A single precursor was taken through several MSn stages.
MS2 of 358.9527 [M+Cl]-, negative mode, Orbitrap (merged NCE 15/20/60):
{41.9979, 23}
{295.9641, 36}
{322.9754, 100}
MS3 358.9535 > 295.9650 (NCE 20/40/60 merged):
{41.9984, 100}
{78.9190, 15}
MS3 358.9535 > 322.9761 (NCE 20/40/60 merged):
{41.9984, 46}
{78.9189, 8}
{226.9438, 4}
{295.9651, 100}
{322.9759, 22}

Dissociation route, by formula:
C9H8BrClF3N4O- -(CH2ClN)-> C8H6BrF3N3O-
C9H8BrClF3N4O- -(ClH)-> C9H7BrF3N4O-
Formula	C9H8BrF3N4O
Smiles	Cc1c(Br)c(C(F)(F)F)nn1CC(=O)NCC#N
